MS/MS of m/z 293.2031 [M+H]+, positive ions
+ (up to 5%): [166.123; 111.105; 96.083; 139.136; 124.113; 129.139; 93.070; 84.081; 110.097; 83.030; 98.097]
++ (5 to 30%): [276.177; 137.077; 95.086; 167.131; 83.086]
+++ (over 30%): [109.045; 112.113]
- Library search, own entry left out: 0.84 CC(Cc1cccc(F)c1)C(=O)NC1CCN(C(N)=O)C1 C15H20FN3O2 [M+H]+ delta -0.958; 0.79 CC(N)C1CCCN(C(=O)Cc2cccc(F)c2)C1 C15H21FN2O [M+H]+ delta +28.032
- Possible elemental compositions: C14H26F2N2O2 (-1.4 ppm), C17H25FN2O (+2.5 ppm), C15H30FO2P (-3.2 ppm), C10H22F2N8 (+7.8 ppm); 11 CHNOPSFCl formulas within 10 ppm
- Which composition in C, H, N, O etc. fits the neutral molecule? C17H25FN2O
- Which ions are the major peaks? 276.177 C17H23FNO+; 137.077 C9H10F+; 112.113 C7H14N+; 109.045 C7H6F+; 95.086 C7H11+
- Do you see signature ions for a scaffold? 109.045 = fluorobenzyl
- Any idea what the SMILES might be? CC(Cc1ccc(F)cc1)C(=O)N1CCCC(C)C1CN
- MS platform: Bruker timsTOF Pro 2
- CE: 40 eV
- Collision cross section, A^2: 165.0
